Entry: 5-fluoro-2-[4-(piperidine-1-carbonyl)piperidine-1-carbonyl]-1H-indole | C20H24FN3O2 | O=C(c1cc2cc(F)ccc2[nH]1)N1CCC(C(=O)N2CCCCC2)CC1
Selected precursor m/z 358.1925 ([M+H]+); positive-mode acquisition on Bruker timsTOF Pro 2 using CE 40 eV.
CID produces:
84.0803,21 "C5H10N+";86.0962,23 "C5H12N+";98.0965,11 "C6H12N+";107.0289,2;110.0606,3 "C6H8NO+";112.0758,42 "C6H10NO+";134.0400,5 "C8H5FN+";162.0354,100 "C9H5FNO+";
168.1380,7 "C10H18NO+";195.1500,3;197.1653,86 "C11H21N2O+";223.1446,9 "C12H19N2O2+";245.1083,3 "C14H14FN2O+";273.1040,4 "C15H14FN2O2+"
